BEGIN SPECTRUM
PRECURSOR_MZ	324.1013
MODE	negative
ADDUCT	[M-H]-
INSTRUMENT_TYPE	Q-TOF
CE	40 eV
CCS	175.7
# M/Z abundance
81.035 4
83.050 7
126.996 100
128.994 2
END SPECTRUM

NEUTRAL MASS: 325.1081
FORMULA: C16H20ClNO4
SMILES: O=C(O)CCCCC(=O)N1CCC(Oc2cccc(Cl)c2)C1
NAME: 6-[3-(3-chlorophenoxy)pyrrolidin-1-yl]-6-oxohexanoic acid
